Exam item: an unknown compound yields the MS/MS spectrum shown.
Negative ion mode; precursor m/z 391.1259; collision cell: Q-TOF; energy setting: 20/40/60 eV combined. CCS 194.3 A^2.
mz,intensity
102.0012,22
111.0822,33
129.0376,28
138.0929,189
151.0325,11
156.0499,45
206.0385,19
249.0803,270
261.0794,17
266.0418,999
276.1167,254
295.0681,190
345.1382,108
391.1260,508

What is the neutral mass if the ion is [M-H]-? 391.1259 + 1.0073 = 392.1332 Da.
Accurate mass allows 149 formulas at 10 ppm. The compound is C20H25ClN2O2S (+1.7 ppm, 9 rings plus double bonds).
Product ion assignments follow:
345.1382 C19H22ClN2O2-, loss of CH2S
295.0681 C14H16ClN2OS-, loss of C6H8O
266.0418 C13H13ClNOS-, loss of C7H11NO
249.0803 C13H14ClN2O-, loss of C7H10OS
156.0499 C7H10NOS-, loss of C13H14ClNO
138.0929 C8H12NO-, loss of C12H12ClNOS
111.0822 C7H11O-, loss of C13H13ClN2OS
Here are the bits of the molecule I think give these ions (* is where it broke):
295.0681 *N1CSCC1C(=O)NCC1(c2ccc(Cl)cc2)CC1
266.0418 *SCC(*)C(=O)NCC1(c2ccc(Cl)cc2)CC1
156.0499 *SCN(*)C(=O)C1CCCC1
Correct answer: O=C(NCC1(c2ccc(Cl)cc2)CC1)C1CSCN1C(=O)C1CCCC1 with formula C20H25ClN2O2S
